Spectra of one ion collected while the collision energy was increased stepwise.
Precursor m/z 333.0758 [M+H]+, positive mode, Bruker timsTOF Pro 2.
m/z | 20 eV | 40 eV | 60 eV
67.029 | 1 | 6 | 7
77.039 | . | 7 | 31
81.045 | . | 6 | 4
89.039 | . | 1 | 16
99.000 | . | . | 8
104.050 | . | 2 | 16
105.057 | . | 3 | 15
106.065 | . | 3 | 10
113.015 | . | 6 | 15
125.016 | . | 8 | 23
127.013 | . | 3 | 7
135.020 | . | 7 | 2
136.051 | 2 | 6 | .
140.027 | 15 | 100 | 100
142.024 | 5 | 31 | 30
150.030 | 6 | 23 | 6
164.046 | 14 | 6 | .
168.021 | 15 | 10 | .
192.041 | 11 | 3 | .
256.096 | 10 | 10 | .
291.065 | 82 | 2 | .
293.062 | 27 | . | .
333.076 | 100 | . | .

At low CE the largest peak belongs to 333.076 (C15H14ClN4O3+); by high CE, 140.027 (C7H7ClN+) is largest.
FORMULA	C15H13ClN4O3
SMILES	Cc1cc(Cl)ccc1NC(=O)c1nn(C)c(=O)c2noc(C)c12
